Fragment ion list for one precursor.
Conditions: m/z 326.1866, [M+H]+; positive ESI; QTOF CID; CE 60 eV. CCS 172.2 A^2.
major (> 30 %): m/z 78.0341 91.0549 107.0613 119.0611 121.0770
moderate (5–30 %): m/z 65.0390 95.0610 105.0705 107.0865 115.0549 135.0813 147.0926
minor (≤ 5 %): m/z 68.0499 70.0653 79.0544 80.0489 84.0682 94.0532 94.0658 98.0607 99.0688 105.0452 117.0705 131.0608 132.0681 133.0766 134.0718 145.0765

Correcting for [M+H]+, the parent compound comes out at 326.1866 - 1.0073 = 325.1793 Da.
Accurate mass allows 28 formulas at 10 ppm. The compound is C19H23N3O2 (+0.9 ppm, 10 rings plus double bonds).
So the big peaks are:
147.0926 C9H11N2+, loss of C10H13NO2
121.0770 C7H9N2+, loss of C12H15NO2
119.0611 C7H7N2+, loss of C12H17NO2
107.0865 C8H11+, loss of C11H13N3O2
107.0613 C6H7N2+, loss of C13H17NO2
105.0705 C8H9+, loss of C11H15N3O2
95.0610 C5H7N2+, loss of C14H17NO2
91.0549 C7H7+, loss of C12H17N3O2
78.0341 C5H4N+, loss of C14H20N2O2
Observed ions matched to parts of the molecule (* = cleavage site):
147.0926 *CCN(CC*)c1ccccn1
95.0610 *N(*)c1ccccn1
91.0549 *c1ccc(C)cc1
78.0341 *c1ccccn1
Compound: 2-(4-methylphenoxy)-1-[4-(pyridin-2-yl)piperazin-1-yl]propan-1-one. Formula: C19H23N3O2. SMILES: Cc1ccc(OC(C)C(=O)N2CCN(c3ccccn3)CC2)cc1.
